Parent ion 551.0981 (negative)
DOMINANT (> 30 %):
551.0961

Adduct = [M-H]-
Neutral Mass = 552.1056
Candidate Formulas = C31H20O10 (-0.5 ppm), C37H22Cl2O (+1.1 ppm), C24H32Cl2FO5PS (-2.8 ppm); 396 CHNOPSFCl formulas within 5 ppm
Formula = C31H20O10
Instrument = Orbitrap ID-X
Collision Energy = NCE 20%
